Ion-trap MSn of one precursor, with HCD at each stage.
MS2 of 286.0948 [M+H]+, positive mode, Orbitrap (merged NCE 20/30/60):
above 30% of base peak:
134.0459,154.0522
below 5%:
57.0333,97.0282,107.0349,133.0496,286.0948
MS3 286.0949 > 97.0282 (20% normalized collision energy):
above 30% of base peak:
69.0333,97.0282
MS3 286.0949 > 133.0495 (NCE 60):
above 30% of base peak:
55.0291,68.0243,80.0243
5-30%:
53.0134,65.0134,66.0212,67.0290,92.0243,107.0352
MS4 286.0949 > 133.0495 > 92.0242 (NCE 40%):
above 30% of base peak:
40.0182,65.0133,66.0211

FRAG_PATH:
C10H13FN5O4+ -(C5H8FN5O2)-> C5H5O2+
C10H13FN5O4+ -(C5H4FN5)-> C5H9O4+
Question: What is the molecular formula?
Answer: C10H12FN5O4
Question: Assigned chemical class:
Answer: Purine nucleosides
Question: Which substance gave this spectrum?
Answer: Fludarabine
Question: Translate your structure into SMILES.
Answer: Nc1nc(F)nc2c1ncn2C1OC(CO)C(O)C1O
